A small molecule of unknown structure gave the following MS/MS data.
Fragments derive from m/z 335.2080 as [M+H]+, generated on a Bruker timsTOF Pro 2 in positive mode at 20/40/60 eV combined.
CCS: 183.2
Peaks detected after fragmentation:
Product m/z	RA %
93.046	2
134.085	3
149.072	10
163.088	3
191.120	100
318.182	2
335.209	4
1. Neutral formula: C17H26N4O3
2. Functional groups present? amide, methoxy, pyridine, pyrrolidine
3. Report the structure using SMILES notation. CCCN(CC)c1ccc(C(=O)N2CC(OC)CC2C(N)=O)cn1
